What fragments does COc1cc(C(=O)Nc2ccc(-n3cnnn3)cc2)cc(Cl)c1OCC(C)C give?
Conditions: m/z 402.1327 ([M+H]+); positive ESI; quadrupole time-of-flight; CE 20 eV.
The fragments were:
132.056 <11%> 134.072 <24%> 159.021 <11%> 160.051 <29%> 185.001 <75%> 318.064 <100%> 346.070 <39%> 374.127 <15%> 402.133 <24%>
